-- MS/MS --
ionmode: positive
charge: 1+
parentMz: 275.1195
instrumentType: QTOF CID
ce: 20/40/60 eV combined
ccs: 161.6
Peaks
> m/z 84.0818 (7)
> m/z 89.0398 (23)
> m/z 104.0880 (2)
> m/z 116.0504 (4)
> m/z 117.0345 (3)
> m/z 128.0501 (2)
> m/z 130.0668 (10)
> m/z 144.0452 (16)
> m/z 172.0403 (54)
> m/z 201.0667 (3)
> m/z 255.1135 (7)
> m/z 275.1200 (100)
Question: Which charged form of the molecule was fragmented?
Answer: [M+H]+
Question: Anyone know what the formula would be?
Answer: C15H15FN2O2
Question: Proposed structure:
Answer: O=C(c1c[nH]c(=O)c2ccccc12)N1CCCC(F)C1
